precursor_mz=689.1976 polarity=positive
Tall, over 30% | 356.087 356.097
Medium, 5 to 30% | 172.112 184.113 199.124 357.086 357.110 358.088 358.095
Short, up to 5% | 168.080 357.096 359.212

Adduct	[2M+Na]+
Formula	C17H19NO4S
Rdbe	9
Smiles	COc1ccc(S(=O)(=O)N2CCc3ccccc3C2)cc1OC
Name	2-(3,4-dimethoxybenzenesulfonyl)-1,2,3,4-tetrahydroisoquinoline
Instrument	Bruker timsTOF Pro 2
Collision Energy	60 eV
Ccs	263.1
